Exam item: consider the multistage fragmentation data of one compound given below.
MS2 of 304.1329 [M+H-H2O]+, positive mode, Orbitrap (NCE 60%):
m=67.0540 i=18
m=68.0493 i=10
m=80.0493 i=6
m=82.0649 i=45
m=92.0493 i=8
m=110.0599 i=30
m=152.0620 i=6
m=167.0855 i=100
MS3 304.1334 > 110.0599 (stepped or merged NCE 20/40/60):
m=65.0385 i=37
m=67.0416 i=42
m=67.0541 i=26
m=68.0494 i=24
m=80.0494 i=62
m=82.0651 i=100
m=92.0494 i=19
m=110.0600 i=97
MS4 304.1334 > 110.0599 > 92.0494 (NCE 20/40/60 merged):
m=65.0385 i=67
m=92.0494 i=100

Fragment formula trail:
C20H18NO2+ -(C14H10O)-> C6H8NO+ -(H2O)-> C6H6N+
formula	C20H19NO3
smiles	O=C(Cc1ccc(-c2ccccc2)cc1)NCC(O)c1ccoc1
